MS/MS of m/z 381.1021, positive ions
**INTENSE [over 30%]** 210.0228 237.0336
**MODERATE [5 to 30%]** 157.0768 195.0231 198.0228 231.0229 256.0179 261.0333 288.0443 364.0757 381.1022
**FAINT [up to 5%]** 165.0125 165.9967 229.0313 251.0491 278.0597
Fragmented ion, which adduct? [M+H]+
Formula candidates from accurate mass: C14H19F3N4OS2 (-1.1 ppm), C19H16N4O3S (+1.3 ppm), C14H22ClF4O3P (+4.5 ppm), C19H13FN4O4 (+7.2 ppm), C12H21N4O6PS (+7.6 ppm); 163 CHNOPSFCl formulas within 10 ppm
Candidate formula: C19H16N4O3S
Assign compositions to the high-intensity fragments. 364.0757 C19H14N3O3S+; 288.0443 C13H10N3O3S+; 256.0179 C12H6N3O2S+; 165.0125 C7H5N2OS+; 157.0768 C10H9N2+
Functional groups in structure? ester, methoxy, benzene ring, thiophene, pyrazole, pyrimidine
Deduced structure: COC(=O)c1sc2nc(Cc3cnn(-c4ccccc4)c3)[nH]c(=O)c2c1C
Which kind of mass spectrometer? Bruker timsTOF Pro 2
CE: 40 eV
CCS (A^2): 196.0
